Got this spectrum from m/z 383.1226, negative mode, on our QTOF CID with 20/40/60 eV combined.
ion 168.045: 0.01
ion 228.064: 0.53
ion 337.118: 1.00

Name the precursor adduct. [M+HCOO]-. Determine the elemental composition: C17H17F3N2O2. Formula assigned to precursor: C18H18F3N2O4-. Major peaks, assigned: 337.118 C17H16F3N2O2-; 228.064 C11H9F3NO-. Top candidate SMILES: Cc1noc(C)c1CNC(=O)C1CC1c1ccccc1C(F)(F)F.
